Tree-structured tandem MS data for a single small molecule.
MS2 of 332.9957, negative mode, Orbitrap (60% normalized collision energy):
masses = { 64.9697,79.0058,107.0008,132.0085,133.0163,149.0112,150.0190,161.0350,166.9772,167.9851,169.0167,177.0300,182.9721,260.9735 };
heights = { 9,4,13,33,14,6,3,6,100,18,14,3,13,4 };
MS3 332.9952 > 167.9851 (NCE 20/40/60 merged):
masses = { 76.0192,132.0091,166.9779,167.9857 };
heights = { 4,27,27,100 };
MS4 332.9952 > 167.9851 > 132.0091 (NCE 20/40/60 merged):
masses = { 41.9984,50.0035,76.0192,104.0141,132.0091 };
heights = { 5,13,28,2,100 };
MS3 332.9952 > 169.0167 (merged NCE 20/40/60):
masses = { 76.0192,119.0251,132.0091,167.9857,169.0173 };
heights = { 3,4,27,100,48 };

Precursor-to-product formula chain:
C11H10ClN2O6S- -(C4H7NO4S)-> C7H3ClNO2- -(ClH)-> C7H2NO2-
Adduct: [M-H]-
Formula: C11H11ClN2O6S
Smiles: O=C(O)CCN(C)S(=O)(=O)c1cc2oc(=O)[nH]c2cc1Cl
